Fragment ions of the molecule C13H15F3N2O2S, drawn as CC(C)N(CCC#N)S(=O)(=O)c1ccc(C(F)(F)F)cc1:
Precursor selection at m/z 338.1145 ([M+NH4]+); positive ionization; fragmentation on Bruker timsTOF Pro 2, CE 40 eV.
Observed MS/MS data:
Major | 145.027 [C7H4F3+],149.051,195.074,208.988 [C7H4F3O2S+],259.035 [C10H9F2N2O2S+]
Moderate | 105.070,124.057,150.034,155.055,173.032,191.062,238.015 [C8H7F3NO2S+]
Ion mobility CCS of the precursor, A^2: 174.6
